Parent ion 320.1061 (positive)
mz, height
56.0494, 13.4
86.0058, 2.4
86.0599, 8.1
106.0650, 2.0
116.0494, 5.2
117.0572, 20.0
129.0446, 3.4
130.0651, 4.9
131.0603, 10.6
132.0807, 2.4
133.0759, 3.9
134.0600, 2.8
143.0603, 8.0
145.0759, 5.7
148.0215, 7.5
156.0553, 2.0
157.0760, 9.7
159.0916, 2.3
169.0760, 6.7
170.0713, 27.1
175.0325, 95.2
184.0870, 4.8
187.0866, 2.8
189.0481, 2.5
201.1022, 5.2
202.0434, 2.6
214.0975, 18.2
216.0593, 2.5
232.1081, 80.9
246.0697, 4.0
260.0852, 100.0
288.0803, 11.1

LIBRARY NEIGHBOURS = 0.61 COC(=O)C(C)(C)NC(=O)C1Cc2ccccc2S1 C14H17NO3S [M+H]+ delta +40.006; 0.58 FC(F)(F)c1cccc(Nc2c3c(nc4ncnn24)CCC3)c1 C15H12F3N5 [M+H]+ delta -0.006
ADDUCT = [M+H]+
FORMULA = C15H17N3O3S
SMILES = COC(=O)CSc1nc(N2CCOCC2)c2ccccc2n1
INSTRUMENT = Orbitrap ID-X
COLLISION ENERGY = NCE 60%
